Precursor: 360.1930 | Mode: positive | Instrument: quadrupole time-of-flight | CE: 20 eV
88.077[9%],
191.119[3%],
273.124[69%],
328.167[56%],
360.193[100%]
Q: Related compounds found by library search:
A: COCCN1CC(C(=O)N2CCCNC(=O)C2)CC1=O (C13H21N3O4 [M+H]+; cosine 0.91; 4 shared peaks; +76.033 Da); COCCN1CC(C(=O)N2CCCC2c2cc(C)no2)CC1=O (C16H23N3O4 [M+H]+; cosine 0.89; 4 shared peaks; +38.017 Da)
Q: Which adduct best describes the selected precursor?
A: [M+H]+
Q: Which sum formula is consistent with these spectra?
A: C19H25N3O4
Q: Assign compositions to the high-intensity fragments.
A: 328.167 C18H22N3O3+, 273.124 C15H17N2O3+, 191.119 C11H15N2O+, 88.077 C4H10NO+
Q: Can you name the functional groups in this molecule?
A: amide; lactam; methoxy; benzene ring; pyrrolidine
Q: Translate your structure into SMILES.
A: COCCN1CC(C(=O)N2CC(C(N)=O)C(c3ccccc3)C2)CC1=O
